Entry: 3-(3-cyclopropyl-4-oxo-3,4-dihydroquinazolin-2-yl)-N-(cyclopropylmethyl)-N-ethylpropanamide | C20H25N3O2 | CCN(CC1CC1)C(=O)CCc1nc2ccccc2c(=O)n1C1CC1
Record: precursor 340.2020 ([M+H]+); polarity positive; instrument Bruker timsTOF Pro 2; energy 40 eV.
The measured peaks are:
mz_array = np.array([241.098,213.103,201.067,198.090,173.072,170.098])
intensity_array = np.array([100,19,63,3,17,3])
ion = ["C14H13N2O2+","C13H13N2O+","C11H9N2O2+","","C10H9N2O+",""]
